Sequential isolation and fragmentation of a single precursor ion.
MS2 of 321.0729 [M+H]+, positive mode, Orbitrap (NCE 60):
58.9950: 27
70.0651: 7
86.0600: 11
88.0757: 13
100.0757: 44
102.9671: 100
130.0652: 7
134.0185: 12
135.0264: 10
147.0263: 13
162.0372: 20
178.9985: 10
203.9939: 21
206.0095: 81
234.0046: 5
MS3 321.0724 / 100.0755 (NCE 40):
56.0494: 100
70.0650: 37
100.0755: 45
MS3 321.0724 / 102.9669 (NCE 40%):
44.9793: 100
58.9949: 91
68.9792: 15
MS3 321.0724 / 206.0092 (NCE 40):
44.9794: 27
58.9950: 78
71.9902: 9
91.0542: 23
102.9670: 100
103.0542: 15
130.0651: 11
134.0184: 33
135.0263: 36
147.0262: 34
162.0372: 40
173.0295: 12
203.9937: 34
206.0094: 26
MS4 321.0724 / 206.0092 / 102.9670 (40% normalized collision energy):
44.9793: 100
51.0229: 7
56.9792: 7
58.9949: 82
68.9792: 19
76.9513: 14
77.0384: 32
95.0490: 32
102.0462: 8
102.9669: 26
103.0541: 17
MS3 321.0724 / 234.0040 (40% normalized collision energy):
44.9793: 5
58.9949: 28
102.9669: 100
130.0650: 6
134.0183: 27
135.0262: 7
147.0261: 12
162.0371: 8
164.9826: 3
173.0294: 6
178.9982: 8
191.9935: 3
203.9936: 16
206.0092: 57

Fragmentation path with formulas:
C15H17N2O2S2+, minus C10H7NOS2 gives C5H10NO+
C15H17N2O2S2+, minus C5H9NO2 gives C10H8NS2+
C15H17N2O2S2+, minus C4H9NO gives C11H8NOS2+
Q: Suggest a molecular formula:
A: C15H16N2O2S2
Q: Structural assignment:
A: O=C(CSc1nc(-c2ccccc2)cs1)N1CCOCC1
Q: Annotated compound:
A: 2-(4-morpholinyl)-2-oxoethyl 4-phenyl-1,3-thiazol-2-yl sulfide
